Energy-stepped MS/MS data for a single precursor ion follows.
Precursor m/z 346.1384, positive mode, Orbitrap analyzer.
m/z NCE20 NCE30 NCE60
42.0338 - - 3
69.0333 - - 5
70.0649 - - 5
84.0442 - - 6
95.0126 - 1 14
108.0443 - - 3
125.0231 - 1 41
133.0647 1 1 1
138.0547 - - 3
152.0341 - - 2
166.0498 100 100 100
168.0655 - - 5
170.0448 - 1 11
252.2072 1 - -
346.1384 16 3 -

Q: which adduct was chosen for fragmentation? [M+H]+
What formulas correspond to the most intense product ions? 166.0498 C8H8NO3+, 95.0126 C5H3O2+
What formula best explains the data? C17H19N3O5
Top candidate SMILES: COc1cc(=O)n(C)cc1C(=O)N1CCN(C(=O)c2ccco2)CC1
